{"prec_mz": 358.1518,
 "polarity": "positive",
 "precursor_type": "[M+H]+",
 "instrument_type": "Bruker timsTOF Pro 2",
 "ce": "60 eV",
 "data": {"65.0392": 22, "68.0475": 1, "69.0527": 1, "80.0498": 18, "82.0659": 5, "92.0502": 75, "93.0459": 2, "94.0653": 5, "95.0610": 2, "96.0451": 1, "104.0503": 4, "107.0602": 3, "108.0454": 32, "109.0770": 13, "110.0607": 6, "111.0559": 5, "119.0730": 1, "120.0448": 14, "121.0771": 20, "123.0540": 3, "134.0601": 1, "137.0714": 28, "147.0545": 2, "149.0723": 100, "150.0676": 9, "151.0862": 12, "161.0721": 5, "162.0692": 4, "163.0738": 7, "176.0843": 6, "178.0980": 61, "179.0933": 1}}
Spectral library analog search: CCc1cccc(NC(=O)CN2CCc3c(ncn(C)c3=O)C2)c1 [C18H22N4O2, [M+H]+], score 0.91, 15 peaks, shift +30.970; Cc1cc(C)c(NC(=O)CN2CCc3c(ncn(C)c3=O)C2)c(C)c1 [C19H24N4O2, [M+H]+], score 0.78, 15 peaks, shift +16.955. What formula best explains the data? C17H19N5O4. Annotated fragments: 178.0980 C9H12N3O+; 149.0723 C8H9N2O+; 108.0454 C6H6NO+. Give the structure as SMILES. CN(C(=O)CN1CCc2c(ncn(C)c2=O)C1)c1ccc([N+](=O)[O-])cc1.
